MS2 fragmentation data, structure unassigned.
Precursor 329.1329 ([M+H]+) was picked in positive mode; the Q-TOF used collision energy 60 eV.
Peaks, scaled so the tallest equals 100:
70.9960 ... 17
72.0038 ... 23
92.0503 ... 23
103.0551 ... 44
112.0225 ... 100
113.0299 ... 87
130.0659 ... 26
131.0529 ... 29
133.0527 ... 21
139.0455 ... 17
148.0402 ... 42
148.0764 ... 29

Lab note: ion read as [M+H]+, so M = 329.1329 - 1.0073 = 328.1256 Da.
Against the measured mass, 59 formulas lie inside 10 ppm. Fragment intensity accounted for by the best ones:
C15H21FN2O3S -0.2 ppm, 100%
C11H20N8S2 +1.2 ppm, 100%
C18H20N2O2S +3.3 ppm, 100%
C13H21ClN6S +5.9 ppm, 100%
C15H24N2O2S2 -7.0 ppm, 100%
Tied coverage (C18H20N2O2S / C11H20N8S2). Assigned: C18H20N2O2S | +3.3 ppm | RDBE 10
Reading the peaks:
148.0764 C9H10NO+, loss of C9H11NOS
148.0402 C8H6NO2+, loss of C10H15NS
113.0299 C5H7NS+, loss of C13H14NO2
112.0225 C5H6NS+, loss of C13H15NO2
103.0551 C8H7+, loss of C10H14N2O2S
Annotation: Cc1nc(CC2CC2)sc1C(=O)N1CCCc2cccc(O)c21, C18H20N2O2S
